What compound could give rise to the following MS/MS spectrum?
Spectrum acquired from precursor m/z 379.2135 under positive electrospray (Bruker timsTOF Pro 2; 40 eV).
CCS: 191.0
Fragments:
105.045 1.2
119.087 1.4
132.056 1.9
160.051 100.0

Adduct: [M+H]+
Neutral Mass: 378.2056
Precursor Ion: C22H27N4O2+
Fragments: 160.051 C8H6N3O+
Formula: C22H26N4O2
Rdbe: 12
Groups: amide, benzene ring, pyrazole, pyrimidine
Smiles: c1cc(C)ccc1CCN(CC1CCCO1)C(=O)c1cnn2ccc(C)nc12
Name: 5-methyl-N-[2-(4-methylphenyl)ethyl]-N-[(oxolan-2-yl)methyl]pyrazolo[1,5-a]pyrimidine-3-carboxamide
